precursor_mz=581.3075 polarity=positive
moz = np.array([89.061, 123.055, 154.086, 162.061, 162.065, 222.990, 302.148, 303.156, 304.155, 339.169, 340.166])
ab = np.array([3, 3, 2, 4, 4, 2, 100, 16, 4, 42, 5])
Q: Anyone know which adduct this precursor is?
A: [2M+Na]+
Q: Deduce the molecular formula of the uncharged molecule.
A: C14H21N3O3
Q: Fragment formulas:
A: 302.148 C14H21N3NaO3+, 162.065 C8H8N3O+, 123.055 C6H7N2O+
Q: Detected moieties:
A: carboxylic acid; amide; pyrazole
Q: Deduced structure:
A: CCn1cc(C(=O)NC2(CC(=O)O)CCCCC2)cn1
Q: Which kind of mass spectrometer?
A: Bruker timsTOF Pro 2
Q: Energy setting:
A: stepped 20/40/60 eV
Q: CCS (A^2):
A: 242.4
